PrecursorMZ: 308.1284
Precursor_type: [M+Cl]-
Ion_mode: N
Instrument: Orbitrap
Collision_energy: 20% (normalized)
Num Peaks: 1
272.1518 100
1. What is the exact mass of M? 273.1590
2. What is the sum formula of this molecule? C14H19N5O
3. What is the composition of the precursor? C14H19ClN5O-
4. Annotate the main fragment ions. 272.1518 C14H18N5O-
5. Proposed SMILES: c1c(CC(C)C)ncnc1NCc1nc(C)cc(=O)[nH]1
